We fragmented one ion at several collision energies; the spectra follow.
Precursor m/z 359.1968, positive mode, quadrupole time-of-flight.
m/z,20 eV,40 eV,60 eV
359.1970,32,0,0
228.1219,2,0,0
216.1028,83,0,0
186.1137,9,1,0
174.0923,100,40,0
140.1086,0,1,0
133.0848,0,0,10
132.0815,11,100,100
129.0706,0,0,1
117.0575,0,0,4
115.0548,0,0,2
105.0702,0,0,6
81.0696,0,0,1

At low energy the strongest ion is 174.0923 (C11H12NO+), but at high energy 132.0815 (C9H10N+) outgrows it.
adduct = [M+H]+
fragments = 216.1028 C13H14NO2+, 174.0923 C11H12NO+, 132.0815 C9H10N+
formula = C20H26N2O4
smiles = C(=O)(O)C1CN(C(=O)CC2c3ccccc3CCN2C(C)=O)C(C)(C)C1
